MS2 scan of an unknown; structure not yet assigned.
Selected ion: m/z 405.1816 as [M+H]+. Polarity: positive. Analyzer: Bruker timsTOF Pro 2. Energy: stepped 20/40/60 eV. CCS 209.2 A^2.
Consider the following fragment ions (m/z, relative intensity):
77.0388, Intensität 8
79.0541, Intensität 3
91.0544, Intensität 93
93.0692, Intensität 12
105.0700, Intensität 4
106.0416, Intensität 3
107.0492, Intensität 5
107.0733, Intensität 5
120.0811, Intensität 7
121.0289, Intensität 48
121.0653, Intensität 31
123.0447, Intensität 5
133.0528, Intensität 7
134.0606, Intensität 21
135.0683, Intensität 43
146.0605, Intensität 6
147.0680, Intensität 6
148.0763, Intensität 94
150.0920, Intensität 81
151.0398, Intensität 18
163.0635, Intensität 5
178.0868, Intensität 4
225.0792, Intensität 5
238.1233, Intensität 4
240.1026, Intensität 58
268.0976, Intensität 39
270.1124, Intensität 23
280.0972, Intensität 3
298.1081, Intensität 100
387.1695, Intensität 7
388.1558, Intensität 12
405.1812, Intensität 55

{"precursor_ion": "C24H25N2O4+", "formula": "C24H24N2O4", "rdbe": "14", "smiles": "COc1ccc(C)cc1NC(=O)COc1ccccc1C(=O)NCc1ccccc1"}
